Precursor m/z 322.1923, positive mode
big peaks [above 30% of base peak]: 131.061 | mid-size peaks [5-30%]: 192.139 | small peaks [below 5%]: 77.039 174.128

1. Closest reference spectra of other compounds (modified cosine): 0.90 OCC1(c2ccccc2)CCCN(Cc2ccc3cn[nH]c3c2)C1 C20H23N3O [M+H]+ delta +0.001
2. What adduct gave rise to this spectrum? [M+H]+
3. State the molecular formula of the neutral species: C20H23N3O
4. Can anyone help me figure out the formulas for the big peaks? 192.139 C12H18NO+; 174.128 C12H16N+; 131.061 C8H7N2+
5. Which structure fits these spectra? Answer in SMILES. OCC1CN(Cc2ccc3cn[nH]c3c2)CCC1c1ccccc1
6. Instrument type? Bruker timsTOF Pro 2
7. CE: 40 eV
8. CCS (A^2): 182.3
